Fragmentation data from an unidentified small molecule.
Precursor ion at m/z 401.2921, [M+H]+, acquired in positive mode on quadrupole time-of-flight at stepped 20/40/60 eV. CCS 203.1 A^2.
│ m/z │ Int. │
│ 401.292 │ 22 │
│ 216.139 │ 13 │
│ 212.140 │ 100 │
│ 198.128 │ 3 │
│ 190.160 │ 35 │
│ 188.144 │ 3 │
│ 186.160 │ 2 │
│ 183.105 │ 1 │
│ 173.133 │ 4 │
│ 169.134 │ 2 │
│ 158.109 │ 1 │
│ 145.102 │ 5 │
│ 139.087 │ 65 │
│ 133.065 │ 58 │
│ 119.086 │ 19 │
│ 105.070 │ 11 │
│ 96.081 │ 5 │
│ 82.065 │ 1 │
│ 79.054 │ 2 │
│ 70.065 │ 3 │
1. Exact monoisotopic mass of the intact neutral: 400.2838
2. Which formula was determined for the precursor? C23H37N4O2+
3. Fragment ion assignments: 216.139 C14H18NO+; 212.140 C10H18N3O2+; 190.160 C13H20N+; 139.087 C7H11N2O+; 119.086 C9H11+
4. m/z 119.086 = C9H11+
5. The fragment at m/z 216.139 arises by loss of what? C9H19N3O
6. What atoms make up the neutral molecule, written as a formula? C23H36N4O2
7. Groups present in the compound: amide; tertiary amine; urea; benzene ring; piperidine
8. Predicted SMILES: C(=O)(CN1CCC(NC(=O)N2CCCCC2c2cccc(C)c2C)CC1)N(C)C
